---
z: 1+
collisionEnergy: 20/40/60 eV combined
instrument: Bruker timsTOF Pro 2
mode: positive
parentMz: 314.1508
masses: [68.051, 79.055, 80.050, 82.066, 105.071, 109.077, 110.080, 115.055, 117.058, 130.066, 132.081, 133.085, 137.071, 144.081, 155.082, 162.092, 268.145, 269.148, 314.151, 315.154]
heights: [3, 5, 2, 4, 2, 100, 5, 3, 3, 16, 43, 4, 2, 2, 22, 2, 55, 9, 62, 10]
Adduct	[M+H]+
Formula	C17H19N3O3
Smiles	Cc1cc(C)n(CC(=O)N2Cc3ccccc3CC2C(=O)O)n1
